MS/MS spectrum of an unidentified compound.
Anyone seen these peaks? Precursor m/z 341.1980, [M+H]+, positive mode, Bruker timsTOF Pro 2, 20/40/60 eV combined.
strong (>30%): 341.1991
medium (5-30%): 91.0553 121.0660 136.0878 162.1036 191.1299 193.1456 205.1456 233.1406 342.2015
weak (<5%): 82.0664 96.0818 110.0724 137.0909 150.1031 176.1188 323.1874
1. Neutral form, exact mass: 340.1899
2. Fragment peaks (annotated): 205.1456 C11H17N4+; 191.1299 C10H15N4+; 162.1036 C9H12N3+; 136.0878 C7H10N3+; 91.0553 C7H7+
3. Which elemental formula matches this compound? C19H24N4O2
4. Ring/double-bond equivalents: 10
5. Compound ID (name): 1-[4-(5-cyclopropyl-1H-1,2,4-triazol-3-yl)piperidin-1-yl]-2-(3-methylphenoxy)ethan-1-one
6. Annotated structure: C(Oc1cccc(C)c1)C(=O)N1CCC(c2n[nH]c(C3CC3)n2)CC1
